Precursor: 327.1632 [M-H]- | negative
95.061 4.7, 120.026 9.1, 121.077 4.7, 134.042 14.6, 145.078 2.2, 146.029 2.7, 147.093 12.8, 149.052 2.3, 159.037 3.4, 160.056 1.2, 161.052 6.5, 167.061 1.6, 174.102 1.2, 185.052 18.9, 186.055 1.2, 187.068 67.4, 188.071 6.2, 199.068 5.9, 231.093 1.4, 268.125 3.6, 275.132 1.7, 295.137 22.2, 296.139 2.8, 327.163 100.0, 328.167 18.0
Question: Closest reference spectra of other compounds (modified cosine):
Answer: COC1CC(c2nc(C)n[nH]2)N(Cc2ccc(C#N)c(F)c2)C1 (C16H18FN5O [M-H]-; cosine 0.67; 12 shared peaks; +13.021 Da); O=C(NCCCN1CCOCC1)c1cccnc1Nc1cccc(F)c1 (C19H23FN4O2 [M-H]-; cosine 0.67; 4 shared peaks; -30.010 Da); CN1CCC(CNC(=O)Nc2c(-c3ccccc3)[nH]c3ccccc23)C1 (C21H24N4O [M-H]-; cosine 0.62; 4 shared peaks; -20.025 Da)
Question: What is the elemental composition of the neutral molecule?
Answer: C18H21FN4O
Question: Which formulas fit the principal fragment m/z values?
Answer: 295.137 C17H16FN4-, 199.068 C12H8FN2-, 187.068 C11H8FN2-, 185.052 C11H6FN2-, 161.052 C9H6FN2-, 147.093 C9H11N2-, 134.042 C8H5FN-, 120.026 C7H3FN-
Question: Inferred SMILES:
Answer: COC1CC(c2nc(C)c(C)[nH]2)N(Cc2ccc(C#N)c(F)c2)C1
Question: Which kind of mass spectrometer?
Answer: Bruker timsTOF Pro 2
Question: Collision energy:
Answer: 20 eV
Question: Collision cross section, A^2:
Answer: 182.0
